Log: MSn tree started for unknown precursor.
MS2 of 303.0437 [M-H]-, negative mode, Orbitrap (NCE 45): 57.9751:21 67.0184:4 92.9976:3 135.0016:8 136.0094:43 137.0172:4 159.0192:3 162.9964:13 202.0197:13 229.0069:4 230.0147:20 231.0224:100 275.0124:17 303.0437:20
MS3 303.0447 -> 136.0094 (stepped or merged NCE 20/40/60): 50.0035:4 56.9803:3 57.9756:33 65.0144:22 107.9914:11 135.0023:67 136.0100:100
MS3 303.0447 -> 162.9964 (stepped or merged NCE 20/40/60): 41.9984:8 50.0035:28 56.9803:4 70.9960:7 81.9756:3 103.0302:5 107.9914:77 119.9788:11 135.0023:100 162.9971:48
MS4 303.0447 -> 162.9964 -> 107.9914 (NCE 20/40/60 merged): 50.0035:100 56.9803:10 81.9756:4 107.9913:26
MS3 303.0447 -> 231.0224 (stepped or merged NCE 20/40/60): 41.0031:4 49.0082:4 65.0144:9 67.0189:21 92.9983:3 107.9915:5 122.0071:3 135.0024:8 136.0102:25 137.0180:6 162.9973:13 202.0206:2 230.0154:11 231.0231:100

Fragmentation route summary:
C14H11N2O4S- -(C8H7O4)-> C6H4N2S-
C14H11N2O4S- -(C7H8O3)-> C7H3N2OS- -(C2HNO)-> C5H2NS-
C14H11N2O4S- -(C3H4O2)-> C11H7N2O2S-
{"formula": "C14H12N2O4S", "smiles": "CCOC(=O)c1sc(NC(=O)c2ccco2)c(C#N)c1C"}
